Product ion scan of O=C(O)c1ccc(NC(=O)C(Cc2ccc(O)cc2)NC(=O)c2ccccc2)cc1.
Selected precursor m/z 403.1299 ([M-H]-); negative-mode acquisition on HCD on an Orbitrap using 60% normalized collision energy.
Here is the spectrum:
- MAJOR (30-100%): 92.0501 [C6H6N-]
- MODERATE (5-30%): 116.0502 [C8H6N-]; 136.0400 [C7H6NO2-]; 160.0400 [C9H6NO2-]
- MINOR (0-5%): 145.0291 [C9H5O2-]
